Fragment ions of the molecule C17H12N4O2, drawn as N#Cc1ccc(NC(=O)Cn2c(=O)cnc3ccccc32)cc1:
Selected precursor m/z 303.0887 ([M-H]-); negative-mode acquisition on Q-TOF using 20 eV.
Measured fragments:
strong (>30%): 159.056 303.088
medium (5-30%): 117.045 131.061 145.041 185.035
Ion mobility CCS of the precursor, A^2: 171.1
